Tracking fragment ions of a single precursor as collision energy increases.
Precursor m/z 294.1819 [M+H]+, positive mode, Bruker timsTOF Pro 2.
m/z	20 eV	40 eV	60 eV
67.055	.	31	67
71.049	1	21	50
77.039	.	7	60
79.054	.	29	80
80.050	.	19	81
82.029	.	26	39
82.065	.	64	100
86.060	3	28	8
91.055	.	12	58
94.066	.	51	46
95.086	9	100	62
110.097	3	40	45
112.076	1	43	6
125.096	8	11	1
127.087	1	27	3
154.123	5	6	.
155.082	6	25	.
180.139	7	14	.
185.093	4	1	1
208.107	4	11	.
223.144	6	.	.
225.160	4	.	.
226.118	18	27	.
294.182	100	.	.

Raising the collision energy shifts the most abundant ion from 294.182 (C15H24N3O3+) to 82.065 (C5H8N+).
1. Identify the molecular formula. C15H23N3O3
2. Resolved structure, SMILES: C1C(OCc2nc(C)no2)CN1C1CCOC2(CCC2)C1
